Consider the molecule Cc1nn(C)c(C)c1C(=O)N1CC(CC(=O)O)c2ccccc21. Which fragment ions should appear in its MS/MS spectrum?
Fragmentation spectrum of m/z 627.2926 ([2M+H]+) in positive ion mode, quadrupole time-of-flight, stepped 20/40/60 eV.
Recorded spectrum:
#M/Z	relative abundance
137.0714	41
158.0598	3
162.0549	8
314.1511	100
